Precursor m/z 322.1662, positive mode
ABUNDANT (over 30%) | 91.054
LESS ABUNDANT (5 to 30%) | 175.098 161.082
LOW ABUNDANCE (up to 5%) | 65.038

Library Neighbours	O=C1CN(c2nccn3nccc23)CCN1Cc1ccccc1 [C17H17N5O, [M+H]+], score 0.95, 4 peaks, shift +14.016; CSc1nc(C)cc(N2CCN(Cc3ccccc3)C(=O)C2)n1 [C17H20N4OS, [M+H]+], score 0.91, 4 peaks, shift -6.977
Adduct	[M+H]+
Candidate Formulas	C18H19N5O (-0.1 ppm), C10H21ClFN9 (-1.0 ppm), C18H27NS2 (+1.3 ppm), C17H23NO5 (+4.1 ppm), C15H25F2NO2S (+4.7 ppm); 13 CHNOPSFCl formulas within 5 ppm
Formula	C18H19N5O
Fragments	175.098 C9H11N4+, 161.082 C8H9N4+, 91.054 C7H7+
Smiles	Cn1c(N2CCN(Cc3ccccc3)C(=O)C2)nc2cccnc21
Instrument	Orbitrap ID-X
Collision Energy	NCE 60
